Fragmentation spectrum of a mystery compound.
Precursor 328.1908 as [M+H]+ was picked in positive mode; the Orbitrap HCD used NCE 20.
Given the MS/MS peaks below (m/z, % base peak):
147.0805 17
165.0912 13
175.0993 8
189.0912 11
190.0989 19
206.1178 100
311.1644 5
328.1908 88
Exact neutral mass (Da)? 327.1834. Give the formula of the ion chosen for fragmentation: C20H26NO3+. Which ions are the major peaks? 206.1178 C12H16NO2+; 190.0989 C12H14O2+; 147.0805 C10H11O+. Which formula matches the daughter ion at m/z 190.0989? C12H14O2+. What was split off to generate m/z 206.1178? C8H10O. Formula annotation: C20H25NO3. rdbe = 9. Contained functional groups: methoxy, secondary amine, benzene ring. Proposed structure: CCc1ccc(OCC2NCCc3cc(OC)c(OC)cc32)cc1.
